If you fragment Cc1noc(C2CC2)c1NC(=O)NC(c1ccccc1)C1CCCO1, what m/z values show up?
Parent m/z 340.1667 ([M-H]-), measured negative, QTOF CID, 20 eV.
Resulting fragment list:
| M/Z | height | Annotation |
| ---: | ---: | ---: |
| 96.0455 | 191 | C5H6NO- |
| 98.0606 | 98 | C5H8NO- |
| 129.0717 | 225 | C10H9- |
| 146.0974 | 106 | C10H12N- |
| 176.1084 | 999 | C11H14NO- |
| 202.0872 | 429 | C12H12NO2- |
| 299.1400 | 241 | C17H19N2O3- |
| 340.1662 | 96 | C19H22N3O3- |
Collision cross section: 196.8
